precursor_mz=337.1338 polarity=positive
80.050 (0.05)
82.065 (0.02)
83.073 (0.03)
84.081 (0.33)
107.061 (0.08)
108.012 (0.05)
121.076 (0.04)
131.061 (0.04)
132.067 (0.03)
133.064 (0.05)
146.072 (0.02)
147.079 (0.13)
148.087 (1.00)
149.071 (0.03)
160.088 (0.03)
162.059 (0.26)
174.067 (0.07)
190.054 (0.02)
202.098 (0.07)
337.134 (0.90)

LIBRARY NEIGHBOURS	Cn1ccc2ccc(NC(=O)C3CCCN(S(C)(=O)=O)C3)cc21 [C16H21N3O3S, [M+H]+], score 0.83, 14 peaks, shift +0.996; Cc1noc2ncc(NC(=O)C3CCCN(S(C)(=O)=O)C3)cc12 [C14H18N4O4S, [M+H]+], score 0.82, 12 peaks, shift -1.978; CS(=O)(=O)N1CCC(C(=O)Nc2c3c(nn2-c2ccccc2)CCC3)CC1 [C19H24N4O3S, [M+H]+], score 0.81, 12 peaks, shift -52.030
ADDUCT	[M+H]+
FORMULA	C15H20N4O3S
FRAGMENTS	162.059 C6H12NO2S+; 148.087 C8H10N3+; 84.081 C5H10N+
SMILES	n1[nH]c2cc(NC(=O)C3CCCN(S(C)(=O)=O)C3)ccc2c1C
INSTRUMENT	Bruker timsTOF Pro 2
COLLISION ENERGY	stepped 20/40/60 eV
CCS	181.8
